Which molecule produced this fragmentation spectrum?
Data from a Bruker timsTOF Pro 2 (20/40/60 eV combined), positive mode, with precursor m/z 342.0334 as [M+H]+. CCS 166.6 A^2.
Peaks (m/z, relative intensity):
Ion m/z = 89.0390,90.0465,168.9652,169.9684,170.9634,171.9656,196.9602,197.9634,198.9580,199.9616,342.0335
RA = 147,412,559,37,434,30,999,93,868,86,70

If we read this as [M+H]+, the neutral should be 342.0334 - 1.0073 = 341.0261 Da.
Elemental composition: C14H16BrNO4, -0.4 ppm, RDBE 7.
Proposed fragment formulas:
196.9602 C8H6BrO+, loss of C6H11NO3
168.9652 C7H6Br+, loss of C7H11NO4
90.0465 C7H6+, loss of C7H11BrNO4
89.0390 C7H5+, loss of C7H12BrNO4
The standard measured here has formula C14H16BrNO4 and structure COC(=O)C1CC(O)CN1C(=O)c1ccc(Br)cc1C.
